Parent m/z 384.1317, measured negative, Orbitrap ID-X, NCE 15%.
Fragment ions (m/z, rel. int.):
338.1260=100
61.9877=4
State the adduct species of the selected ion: [M+HCOO]-. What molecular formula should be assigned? C17H17N5O3. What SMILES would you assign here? COc1cn(CC(=O)Nc2cccc(-c3ncn[nH]3)c2)c(C)cc1=O.
